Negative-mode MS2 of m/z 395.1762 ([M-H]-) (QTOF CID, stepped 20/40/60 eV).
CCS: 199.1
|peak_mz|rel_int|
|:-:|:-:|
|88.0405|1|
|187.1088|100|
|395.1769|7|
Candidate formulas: C18H28N4O4S (+0.9 ppm), C13H29ClN8O2S (+3.0 ppm), C25H29ClO2 (-5.4 ppm), C18H25FN4O5 (+6.5 ppm); 96 CHNOPSFCl formulas within 10 ppm. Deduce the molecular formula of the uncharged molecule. C18H28N4O4S. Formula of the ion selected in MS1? C18H27N4O4S-. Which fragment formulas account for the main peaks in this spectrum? 187.1088 C8H15N2O3-. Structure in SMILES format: N1(C(=O)Nc2ncc(C3CCCCC3)s2)CCOC(CN(C)CC(=O)O)C1.
